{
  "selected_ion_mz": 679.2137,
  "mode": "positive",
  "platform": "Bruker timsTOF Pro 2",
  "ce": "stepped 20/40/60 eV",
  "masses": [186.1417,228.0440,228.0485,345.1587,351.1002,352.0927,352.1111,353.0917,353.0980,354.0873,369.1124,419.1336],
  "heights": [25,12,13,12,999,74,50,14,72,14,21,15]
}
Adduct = [2M+Na]+
Formula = C15H16N6OS
